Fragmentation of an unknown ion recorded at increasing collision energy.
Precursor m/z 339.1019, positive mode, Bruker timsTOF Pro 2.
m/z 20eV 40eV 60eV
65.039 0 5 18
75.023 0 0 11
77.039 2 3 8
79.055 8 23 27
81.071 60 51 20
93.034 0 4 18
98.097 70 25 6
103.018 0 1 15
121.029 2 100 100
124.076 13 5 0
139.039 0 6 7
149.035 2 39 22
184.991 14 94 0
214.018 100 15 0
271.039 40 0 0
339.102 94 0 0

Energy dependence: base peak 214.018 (C8H8NO4S+) at low CE -> 121.029 (C7H5O2+) at high CE.
Determine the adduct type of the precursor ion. [M+H]+. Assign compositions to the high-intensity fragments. 271.039 C10H11N2O5S+, 214.018 C8H8NO4S+, 184.991 C7H5O4S+, 124.076 C7H10NO+, 121.029 C7H5O2+, 103.018 C7H3O+, 98.097 C6H12N+, 93.034 C6H5O+. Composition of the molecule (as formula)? C15H18N2O5S. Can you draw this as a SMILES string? CC1=CCCN(C(=O)CNS(=O)(=O)c2ccc(C(=O)O)cc2)C1.
